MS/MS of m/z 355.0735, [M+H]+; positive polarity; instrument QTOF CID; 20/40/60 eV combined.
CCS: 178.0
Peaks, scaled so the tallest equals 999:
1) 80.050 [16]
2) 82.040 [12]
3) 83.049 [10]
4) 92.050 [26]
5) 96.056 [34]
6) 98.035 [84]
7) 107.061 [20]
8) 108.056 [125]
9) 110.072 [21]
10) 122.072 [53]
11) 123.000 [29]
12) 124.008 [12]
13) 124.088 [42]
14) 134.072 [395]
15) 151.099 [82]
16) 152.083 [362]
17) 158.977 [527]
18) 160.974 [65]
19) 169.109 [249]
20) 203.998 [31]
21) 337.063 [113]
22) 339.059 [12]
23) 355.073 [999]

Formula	C15H16Cl2N4O2
Smiles	O=C(Cc1c(Cl)cccc1Cl)NCC1CCC(c2ncn[nH]2)O1
